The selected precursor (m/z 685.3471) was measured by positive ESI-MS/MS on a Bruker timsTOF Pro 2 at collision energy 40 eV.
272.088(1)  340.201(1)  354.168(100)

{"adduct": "[2M+Na]+", "formula": "C19H25NO4", "groups": "carboxylic acid; amide; benzene ring; piperidine", "smiles": "O=C(O)C1CCN(C(=O)c2ccccc2OC2CCCCC2)CC1"}
